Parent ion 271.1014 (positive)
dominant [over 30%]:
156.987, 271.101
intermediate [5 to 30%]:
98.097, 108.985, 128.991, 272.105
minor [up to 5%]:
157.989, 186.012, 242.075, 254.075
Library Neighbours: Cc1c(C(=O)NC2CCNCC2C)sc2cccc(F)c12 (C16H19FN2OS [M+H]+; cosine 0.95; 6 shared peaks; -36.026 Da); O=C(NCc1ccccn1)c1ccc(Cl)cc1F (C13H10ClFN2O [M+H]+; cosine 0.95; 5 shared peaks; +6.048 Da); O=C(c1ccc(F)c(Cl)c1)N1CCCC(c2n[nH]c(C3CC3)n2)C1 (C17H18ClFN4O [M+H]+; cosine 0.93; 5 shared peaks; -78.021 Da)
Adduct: [M+H]+
Formula: C13H16ClFN2O
Smiles: O=C(NCCC1CCNC1)c1ccc(Cl)cc1F
Instrument: Bruker timsTOF Pro 2
Collision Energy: 20/40/60 eV combined
Ccs: 161.6
